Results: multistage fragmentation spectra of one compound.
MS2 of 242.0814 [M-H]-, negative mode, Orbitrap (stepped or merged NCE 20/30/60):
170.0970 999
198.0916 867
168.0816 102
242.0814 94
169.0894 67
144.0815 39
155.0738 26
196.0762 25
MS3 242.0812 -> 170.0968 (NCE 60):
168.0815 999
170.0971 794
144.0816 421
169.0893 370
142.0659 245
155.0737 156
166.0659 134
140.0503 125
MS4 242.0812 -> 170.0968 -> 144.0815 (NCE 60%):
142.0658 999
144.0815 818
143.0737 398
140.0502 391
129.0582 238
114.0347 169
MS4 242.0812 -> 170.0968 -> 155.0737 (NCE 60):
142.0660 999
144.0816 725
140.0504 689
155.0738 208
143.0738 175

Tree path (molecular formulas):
C14H12NO3- -(C2O3)-> C12H12N- -(C2H2)-> C10H10N-
C14H12NO3- -(C2O3)-> C12H12N- -(CH3)-> C11H9N-
FORMULA: C14H13NO3
SMILES: c1cc(C(=O)O)cn(-c2ccc(C)c(C)c2)c1=O
